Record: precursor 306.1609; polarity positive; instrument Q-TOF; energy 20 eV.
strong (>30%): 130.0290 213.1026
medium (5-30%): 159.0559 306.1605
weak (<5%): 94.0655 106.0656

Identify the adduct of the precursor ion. [M+H]+. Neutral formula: C19H19N3O. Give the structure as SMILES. N#Cc1ccc(C(=O)N2CCC(Nc3ccccc3)CC2)cc1.
